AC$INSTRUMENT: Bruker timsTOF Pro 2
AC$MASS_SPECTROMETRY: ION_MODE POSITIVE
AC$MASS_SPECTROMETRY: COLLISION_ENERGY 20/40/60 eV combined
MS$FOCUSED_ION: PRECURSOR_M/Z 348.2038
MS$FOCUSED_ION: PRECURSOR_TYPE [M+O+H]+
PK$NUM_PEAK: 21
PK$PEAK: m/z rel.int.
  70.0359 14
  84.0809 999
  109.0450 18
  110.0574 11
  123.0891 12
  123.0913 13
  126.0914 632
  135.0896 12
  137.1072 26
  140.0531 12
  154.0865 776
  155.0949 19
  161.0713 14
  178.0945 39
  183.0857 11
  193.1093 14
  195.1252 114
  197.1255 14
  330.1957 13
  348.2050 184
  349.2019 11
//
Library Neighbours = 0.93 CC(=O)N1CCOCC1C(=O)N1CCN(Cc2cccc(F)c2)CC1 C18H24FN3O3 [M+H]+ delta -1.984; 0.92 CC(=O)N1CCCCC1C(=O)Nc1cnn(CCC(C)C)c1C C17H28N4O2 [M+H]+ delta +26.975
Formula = C17H25N5O2
Rdbe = 8
Smiles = CC(=O)N1CCCCC1C(=O)N1CCc2nnc(N(C)C)cc2C1
